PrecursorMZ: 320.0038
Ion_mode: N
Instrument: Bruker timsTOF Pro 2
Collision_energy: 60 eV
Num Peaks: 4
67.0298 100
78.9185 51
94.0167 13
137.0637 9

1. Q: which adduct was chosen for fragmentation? [M-H]-
2. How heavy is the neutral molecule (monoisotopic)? 321.0113
3. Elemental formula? C13H12BrN3O2
4. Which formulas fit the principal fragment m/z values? 94.0167 C4H2N2O-, 78.9185 Br-, 67.0298 C3H3N2-
5. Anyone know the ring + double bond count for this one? 9
6. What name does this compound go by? 7-bromo-4-(1H-imidazole-5-carbonyl)-2,3,4,5-tetrahydro-1,4-benzoxazepine
7. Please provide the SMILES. O=C(c1cnc[nH]1)N1CCOc2ccc(Br)cc2C1
